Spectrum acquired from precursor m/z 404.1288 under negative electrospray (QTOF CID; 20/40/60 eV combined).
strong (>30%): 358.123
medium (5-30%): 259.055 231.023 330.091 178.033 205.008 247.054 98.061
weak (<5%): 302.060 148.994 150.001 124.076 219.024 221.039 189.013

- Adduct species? [M+HCOO]-
- Top-ranked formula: C18H21N3O3S
- Predicted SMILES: O=C1CCSc2ccc(C(=O)N3CC(NC(=O)C4CCC4)C3)cc2N1
